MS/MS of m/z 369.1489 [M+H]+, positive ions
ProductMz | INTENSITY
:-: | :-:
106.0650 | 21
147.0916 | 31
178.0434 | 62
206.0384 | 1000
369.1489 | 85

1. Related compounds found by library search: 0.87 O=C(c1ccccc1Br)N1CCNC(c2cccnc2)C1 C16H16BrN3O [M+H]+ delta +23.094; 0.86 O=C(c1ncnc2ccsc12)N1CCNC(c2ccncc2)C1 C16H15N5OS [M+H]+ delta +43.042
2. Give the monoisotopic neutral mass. 368.1419
3. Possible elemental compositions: C18H20N6OS (-0.8 ppm), C17H24N2O5S (+2.8 ppm), C17H24F4O2S (-4.6 ppm); 48 CHNOPSFCl formulas within 5 ppm
4. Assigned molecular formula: C18H20N6OS
5. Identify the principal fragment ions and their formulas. 206.0384 C9H8N3OS+; 178.0434 C8H8N3S+; 147.0916 C9H11N2+
6. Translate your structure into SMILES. Cc1nc(-c2cnn(C)c2)sc1C(=O)N1CCNCC1c1cccnc1
7. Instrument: Orbitrap ID-X
8. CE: 30% (normalized)
